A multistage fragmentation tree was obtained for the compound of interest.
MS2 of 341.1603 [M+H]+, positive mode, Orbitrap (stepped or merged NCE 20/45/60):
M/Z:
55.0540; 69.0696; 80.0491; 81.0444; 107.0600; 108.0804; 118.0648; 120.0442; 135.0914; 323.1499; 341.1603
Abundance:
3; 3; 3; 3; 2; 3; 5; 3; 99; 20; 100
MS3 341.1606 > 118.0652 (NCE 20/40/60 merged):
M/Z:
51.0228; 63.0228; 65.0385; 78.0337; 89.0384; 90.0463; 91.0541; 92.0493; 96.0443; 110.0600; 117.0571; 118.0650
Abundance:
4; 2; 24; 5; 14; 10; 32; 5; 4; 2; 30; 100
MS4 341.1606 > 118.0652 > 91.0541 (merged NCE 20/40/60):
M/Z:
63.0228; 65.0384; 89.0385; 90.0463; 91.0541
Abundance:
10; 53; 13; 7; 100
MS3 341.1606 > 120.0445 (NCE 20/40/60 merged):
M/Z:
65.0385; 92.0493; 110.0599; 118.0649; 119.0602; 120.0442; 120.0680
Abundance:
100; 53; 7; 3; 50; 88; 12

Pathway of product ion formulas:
C18H21N4O3+ -(C11H15N3O2)-> C7H6NO+
Formula: C18H20N4O3
Smiles: n1cnc(C(=O)Nc2ccc(C(=O)OC)cc2)cc1N1CCCCC1
